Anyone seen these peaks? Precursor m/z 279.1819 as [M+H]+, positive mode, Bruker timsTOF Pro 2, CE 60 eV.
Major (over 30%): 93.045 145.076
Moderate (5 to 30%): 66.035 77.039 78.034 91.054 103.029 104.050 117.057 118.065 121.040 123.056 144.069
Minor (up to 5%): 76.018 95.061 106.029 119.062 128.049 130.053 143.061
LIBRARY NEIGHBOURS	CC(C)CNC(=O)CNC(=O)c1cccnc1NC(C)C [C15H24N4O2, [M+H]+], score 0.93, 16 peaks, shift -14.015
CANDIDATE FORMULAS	C14H22N4O2 (+1.2 ppm), C11H23FN4O3 (-2.9 ppm), C9H23ClN8 (+4.3 ppm), C13H27ClN2O2 (-5.3 ppm); 7 CHNOPSFCl formulas within 10 ppm
FORMULA	C14H22N4O2
GROUPS	amide; pyridine
SMILES	CC(C)Nc1ncccc1C(=O)N(CC(N)=O)C(C)C
